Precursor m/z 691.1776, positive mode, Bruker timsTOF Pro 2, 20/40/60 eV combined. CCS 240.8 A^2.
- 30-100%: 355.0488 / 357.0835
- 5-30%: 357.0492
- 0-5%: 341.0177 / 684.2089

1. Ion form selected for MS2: [2M+Na]+
2. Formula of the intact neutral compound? C14H14F4N2O3
3. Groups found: amide; lactam; benzene ring; trifluoromethyl; aryl fluoride
4. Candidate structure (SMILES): O=C1CCCC(C(=O)Nc2ccc(F)cc2OCC(F)(F)F)N1
5. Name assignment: (2R)-N-[4-fluoro-2-(2,2,2-trifluoroethoxy)phenyl]-6-oxopiperidine-2-carboxamide
